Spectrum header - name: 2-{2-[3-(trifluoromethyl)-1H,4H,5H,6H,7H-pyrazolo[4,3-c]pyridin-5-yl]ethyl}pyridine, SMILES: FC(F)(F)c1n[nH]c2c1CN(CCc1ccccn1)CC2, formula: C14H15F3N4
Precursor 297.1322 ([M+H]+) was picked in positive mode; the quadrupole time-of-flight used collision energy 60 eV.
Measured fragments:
ions = {89.0209: 9, 105.0462: (8, "C6H5N2+"), 106.0536: (10, "C6H6N2+"), 127.0364: 11, 128.0320: (13, "C6H4F2N+"), 155.0427: (22, "C7H5F2N2+"), 157.0584: (17, "C7H7F2N2+"), 175.0486: (100, "C7H6F3N2+")}
